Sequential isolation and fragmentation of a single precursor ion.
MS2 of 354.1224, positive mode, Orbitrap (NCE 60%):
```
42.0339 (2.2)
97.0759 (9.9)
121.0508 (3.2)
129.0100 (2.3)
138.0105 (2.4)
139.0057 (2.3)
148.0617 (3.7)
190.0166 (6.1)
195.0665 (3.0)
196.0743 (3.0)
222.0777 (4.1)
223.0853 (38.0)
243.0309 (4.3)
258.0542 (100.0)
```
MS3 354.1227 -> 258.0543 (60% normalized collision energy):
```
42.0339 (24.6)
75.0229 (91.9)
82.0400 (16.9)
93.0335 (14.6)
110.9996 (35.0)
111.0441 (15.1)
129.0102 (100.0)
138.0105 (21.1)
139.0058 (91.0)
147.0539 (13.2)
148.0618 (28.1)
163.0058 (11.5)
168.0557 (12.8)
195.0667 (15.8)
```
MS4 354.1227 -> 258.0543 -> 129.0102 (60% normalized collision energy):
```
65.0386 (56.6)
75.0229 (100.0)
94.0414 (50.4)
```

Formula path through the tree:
C17H17ClN7+ -(C5H8N2)-> C12H9ClN5+
Anyone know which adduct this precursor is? [M+H]+. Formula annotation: C17H16ClN7. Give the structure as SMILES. Cc1cc(C)n(-c2nc(Nc3ccc(Cl)cc3)c3ncn(C)c3n2)n1.
